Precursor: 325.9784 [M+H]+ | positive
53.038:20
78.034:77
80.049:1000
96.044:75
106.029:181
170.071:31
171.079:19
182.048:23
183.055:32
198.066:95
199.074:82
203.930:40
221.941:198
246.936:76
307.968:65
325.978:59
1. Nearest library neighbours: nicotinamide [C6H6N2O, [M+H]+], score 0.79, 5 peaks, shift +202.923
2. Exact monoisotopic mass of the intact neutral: 324.9712
3. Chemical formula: C11H8IN3O
4. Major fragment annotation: 198.066 C11H8N3O+; 106.029 C6H4NO+; 80.049 C5H6N+
5. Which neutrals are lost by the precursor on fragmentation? HI (hydrogen iodide) to 198.066
6. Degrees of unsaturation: 9
7. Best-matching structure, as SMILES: O=C(Nc1ccc(I)cn1)c1cccnc1
8. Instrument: Orbitrap ID-X
9. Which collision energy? NCE 45%
